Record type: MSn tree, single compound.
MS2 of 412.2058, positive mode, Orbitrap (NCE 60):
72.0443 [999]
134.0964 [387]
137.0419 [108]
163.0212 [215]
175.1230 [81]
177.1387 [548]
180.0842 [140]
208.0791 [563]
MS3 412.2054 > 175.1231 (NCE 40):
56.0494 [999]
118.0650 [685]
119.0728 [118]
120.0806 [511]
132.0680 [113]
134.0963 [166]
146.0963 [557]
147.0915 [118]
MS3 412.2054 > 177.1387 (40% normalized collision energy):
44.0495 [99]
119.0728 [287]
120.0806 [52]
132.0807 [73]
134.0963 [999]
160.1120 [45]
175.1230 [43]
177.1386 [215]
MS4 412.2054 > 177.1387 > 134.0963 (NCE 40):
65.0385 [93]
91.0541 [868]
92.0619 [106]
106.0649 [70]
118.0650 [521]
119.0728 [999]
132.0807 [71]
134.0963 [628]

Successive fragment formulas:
C23H30N3O2S+ -(C12H15NO2S)-> C11H15N2+
C23H30N3O2S+ -(C12H13NO2S)-> C11H17N2+ -(C2H5N)-> C9H12N+
1. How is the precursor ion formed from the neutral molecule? [M+H]+
2. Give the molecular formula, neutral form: C23H29N3O2S
3. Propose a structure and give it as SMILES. Cc1cccc(N2CCN(C(=O)C3CCc4sc(C(=O)N(C)C)cc4C3)CC2)c1
4. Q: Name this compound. N,N-DIMETHYL-5-[4-(3-METHYLPHENYL)PIPERAZINE-1-CARBONYL]-4,5,6,7-TETRAHYDRO-1-BENZOTHIOPHENE-2-CARBOXAMIDE
